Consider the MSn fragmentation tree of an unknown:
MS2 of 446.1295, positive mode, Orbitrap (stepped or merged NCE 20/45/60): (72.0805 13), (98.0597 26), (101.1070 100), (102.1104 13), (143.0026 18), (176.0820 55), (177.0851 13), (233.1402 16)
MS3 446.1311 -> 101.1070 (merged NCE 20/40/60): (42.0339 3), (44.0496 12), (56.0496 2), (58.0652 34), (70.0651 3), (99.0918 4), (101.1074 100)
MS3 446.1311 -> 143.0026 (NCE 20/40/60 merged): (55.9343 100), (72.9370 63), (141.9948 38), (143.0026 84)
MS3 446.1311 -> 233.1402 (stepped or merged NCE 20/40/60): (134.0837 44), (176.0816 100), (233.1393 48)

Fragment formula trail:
C23H22FN3NaO2S+ -(C18H9FNNaO2S)-> C5H13N2+
{"adduct": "[M+Na]+", "formula": "C23H22FN3O2S", "smiles": "O=C(c1ccc(F)cc1)N1CCCN(C(=O)c2csc(Cc3ccccc3)n2)CC1"}
